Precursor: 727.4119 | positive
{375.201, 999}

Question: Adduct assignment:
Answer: [2M+Na]+
Question: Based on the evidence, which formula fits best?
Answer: C17H28N4O4
Question: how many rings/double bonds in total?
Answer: 6
Question: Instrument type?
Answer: Bruker timsTOF Pro 2
Question: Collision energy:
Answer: 20 eV
Question: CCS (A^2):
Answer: 260.4
